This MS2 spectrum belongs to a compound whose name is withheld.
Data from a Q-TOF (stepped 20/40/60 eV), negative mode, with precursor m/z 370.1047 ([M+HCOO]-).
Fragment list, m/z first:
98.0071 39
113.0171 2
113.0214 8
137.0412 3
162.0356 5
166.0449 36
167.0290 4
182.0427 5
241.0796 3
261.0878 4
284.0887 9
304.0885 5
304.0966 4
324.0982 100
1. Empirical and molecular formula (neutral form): C15H17F2N3OS
2. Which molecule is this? 1-[1-(2,4-difluorophenyl)ethyl]-3-[1-(4-methyl-1,3-thiazol-2-yl)ethyl]urea
3. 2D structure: Cc1csc(C(C)NC(=O)NC(C)c2ccc(F)cc2F)n1
